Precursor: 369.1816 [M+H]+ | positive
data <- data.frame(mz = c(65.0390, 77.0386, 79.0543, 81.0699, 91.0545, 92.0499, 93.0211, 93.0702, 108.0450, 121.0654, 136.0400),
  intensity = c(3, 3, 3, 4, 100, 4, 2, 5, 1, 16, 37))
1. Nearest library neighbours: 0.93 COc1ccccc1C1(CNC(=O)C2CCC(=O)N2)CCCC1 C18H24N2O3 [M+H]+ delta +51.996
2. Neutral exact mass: 368.1736
3. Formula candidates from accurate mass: C21H24N2O4 (+1.9 ppm), C16H22F2N6O2 (-7.9 ppm), C19H23F3N2O2 (+8.6 ppm), C17H20N8O2 (+9.2 ppm), C18H34Cl2OS (+9.7 ppm); 69 CHNOPSFCl formulas within 10 ppm
4. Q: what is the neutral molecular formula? C21H24N2O4
5. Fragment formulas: 136.0400 C7H6NO2+; 121.0654 C8H9O+; 93.0702 C7H9+; 92.0499 C6H6N+; 91.0545 C7H7+; 81.0699 C6H9+; 79.0543 C6H7+; 65.0390 C5H5+
6. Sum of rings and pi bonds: 11
7. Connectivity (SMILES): COC(=O)c1ccc(C(=O)NCC2(c3ccccc3OC)CCCC2)nc1
8. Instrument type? Bruker timsTOF Pro 2
9. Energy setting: 60 eV
10. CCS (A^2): 191.2
